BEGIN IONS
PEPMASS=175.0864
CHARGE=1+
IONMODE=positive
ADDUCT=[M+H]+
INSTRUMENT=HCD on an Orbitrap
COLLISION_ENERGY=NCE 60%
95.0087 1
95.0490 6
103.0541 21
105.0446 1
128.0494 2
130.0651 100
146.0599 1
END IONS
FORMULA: C10H10N2O
SMILES: c1ccc2[nH]cc(CC(N)=O)c2c1
NAME: indole-3-acetamide
